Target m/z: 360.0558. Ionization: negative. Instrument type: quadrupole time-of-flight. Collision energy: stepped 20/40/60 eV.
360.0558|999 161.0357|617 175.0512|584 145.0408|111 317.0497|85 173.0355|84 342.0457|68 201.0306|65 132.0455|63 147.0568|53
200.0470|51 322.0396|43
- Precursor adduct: [M-H]-
- Candidate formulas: C17H13ClFN3O3 (+0.4 ppm), C12H10F3N5O5 (-0.9 ppm), C13H19Cl2F2NO4 (-7.9 ppm); 121 CHNOPSFCl formulas within 10 ppm
- Chemical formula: C17H13ClFN3O3
- Which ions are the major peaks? 342.0457 C17H10ClFN3O2-; 201.0306 C10H5N2O3-; 175.0512 C9H7N2O2-; 173.0355 C9H5N2O2-; 161.0357 C8H5N2O2-; 147.0568 C8H7N2O-; 145.0408 C8H5N2O-; 132.0455 C8H6NO-
- Give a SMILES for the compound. O=C(Cn1c(=O)[nH]c(=O)c2ccccc21)NCc1ccc(Cl)cc1F
